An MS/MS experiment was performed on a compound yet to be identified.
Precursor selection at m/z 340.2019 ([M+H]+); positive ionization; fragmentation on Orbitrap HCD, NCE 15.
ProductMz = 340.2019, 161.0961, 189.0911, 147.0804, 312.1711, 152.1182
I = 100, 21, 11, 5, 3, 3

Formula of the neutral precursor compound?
C20H25N3O2
Present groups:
amide, methoxy, benzene ring, pyrrolidine, pyrazole
Deduced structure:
COc1ccc(C2(C(=O)N3CCC(c4cnn(C)c4)C3)CCC2)cc1
